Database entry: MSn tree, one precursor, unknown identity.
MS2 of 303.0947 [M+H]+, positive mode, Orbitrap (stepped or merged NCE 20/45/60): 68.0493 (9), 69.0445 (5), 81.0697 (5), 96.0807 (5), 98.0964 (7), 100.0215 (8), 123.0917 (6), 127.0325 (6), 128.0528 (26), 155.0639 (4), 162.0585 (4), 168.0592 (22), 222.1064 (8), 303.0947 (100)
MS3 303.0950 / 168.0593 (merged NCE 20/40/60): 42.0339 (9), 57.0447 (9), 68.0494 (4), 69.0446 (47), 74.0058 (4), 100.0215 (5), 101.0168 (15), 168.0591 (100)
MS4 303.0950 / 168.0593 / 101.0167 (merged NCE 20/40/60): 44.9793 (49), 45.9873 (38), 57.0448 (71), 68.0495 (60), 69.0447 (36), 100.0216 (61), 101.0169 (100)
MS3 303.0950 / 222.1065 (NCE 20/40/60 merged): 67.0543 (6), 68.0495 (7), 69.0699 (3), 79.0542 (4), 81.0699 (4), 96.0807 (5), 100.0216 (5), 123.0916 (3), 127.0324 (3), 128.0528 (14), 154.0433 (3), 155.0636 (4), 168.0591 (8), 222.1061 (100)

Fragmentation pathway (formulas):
C11H19N4O2S2+, minus C4H9NO2S gives C7H10N3S+, minus C4H5N gives C3H5N2S+
C11H19N4O2S2+, minus H3NO2S gives C11H16N3S+
FORMULA	C11H18N4O2S2
NAME	[1-(3-cyclopropyl-1,2,4-thiadiazol-5-yl)piperidin-3-yl]methanesulfonamide
SMILES	NS(=O)(=O)CC1CCCN(c2nc(C3CC3)ns2)C1
